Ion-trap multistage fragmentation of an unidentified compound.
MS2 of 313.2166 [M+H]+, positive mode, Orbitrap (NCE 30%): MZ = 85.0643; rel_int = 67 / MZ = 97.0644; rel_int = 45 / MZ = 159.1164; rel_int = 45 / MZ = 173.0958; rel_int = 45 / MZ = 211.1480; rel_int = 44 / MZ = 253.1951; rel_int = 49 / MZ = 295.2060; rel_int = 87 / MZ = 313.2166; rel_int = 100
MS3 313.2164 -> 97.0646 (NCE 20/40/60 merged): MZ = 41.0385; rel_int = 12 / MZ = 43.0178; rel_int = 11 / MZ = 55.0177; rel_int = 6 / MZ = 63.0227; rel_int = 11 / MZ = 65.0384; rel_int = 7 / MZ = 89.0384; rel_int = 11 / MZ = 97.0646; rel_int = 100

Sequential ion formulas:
C21H29O2+ -(C15H20O)-> C6H9O+
{"formula": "C21H28O2", "smiles": "CC(=O)C1CCC2C3C=CC4=CC(=O)CCC4(C)C3CCC12C", "name": "Pregna-4,6-diene-3,20-dione"}
